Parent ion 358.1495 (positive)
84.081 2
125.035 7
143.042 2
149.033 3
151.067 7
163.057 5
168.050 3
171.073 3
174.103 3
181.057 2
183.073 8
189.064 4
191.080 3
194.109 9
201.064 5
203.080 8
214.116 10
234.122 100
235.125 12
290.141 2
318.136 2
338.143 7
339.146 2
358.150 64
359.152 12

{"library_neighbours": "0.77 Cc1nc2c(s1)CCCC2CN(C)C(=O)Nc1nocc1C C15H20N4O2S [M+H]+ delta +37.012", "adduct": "[M+H]+", "formula": "C15H18F3N5O2", "precursor_ion": "C15H19F3N5O2+", "fragments": "234.122 C10H15F3N3+, 194.109 C10H13FN3+, 183.073 C9H9F2N2+", "rdbe": "8", "smiles": "Cc1conc1NC(=O)N(C)CC1CCc2nc(C(F)(F)F)cn2C1", "instrument": "Bruker timsTOF Pro 2", "collision_energy": "20/40/60 eV combined", "ccs": "169.8"}
